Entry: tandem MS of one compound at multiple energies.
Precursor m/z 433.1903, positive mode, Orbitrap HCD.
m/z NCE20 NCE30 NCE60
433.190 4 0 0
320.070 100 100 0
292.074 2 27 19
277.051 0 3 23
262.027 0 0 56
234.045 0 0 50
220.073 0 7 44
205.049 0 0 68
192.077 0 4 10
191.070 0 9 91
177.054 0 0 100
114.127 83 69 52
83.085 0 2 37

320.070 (C14H14N3O4S+) rules the low-energy spectrum, and 177.054 (C10H9O3+) rules the high-energy one.
Question: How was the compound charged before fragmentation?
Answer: [M+H]+
Question: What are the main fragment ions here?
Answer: 320.070 C14H14N3O4S+; 292.074 C13H14N3O3S+; 191.070 C11H11O3+; 177.054 C10H9O3+; 114.127 C7H16N+; 83.085 C6H11+
Question: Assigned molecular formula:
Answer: C21H28N4O4S
Question: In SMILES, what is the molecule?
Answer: COc1ccc(C(c2sc3ncnn3c2O)N(C)C2CCCCC2)c(OC)c1OC
Question: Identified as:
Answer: 5-[[cyclohexyl(methyl)amino](2,3,4-trimethoxyphenyl)methyl][1,3]thiazolo[3,2-b][1,2,4]triazol-6-ol
